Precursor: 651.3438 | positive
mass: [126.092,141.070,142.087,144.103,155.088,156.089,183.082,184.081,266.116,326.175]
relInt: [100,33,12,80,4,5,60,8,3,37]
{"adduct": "[2M+H]+", "neutral_mass": "325.1678", "formula": "C20H23NO3", "smiles": "O=C(O)CC1CCCN(C(=O)CCc2cccc3ccccc23)C1", "instrument": "Bruker timsTOF Pro 2", "collision_energy": "60 eV", "ccs": "239.0"}
